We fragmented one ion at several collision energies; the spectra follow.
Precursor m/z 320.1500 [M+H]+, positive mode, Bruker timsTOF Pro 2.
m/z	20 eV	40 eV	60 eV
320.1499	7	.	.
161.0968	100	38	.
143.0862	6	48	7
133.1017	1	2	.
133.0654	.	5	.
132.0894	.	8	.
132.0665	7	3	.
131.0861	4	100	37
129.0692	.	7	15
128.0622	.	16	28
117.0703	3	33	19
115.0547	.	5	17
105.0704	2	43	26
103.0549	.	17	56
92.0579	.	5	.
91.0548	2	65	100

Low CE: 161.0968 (C11H13O+) most intense. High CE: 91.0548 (C7H7+) most intense.
1. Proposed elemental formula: C17H21NO5
2. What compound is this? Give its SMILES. O1CCC(C(=O)N2CCOC(C(=O)O)C2)(c2ccccc2)CC1
